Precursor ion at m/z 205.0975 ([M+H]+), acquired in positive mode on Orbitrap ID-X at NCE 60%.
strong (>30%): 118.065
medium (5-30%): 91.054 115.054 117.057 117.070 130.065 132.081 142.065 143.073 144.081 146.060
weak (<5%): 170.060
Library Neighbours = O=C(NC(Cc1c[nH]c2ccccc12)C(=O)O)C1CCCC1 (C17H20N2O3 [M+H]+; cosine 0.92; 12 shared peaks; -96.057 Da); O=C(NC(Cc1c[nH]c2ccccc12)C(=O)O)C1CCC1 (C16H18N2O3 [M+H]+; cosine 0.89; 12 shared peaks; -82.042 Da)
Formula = C11H12N2O2
Precursor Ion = C11H13N2O2+
Fragments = 143.073 C10H9N+; 118.065 C8H8N+; 115.054 C9H7+
Class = Indoles and derivatives / Indolyl carboxylic acids and derivatives
Smiles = NC(Cc1c[nH]c2ccccc12)C(=O)O
Name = tryptophan
Reported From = Atractylodes lancea, Solanum lycopersicum and 30 more
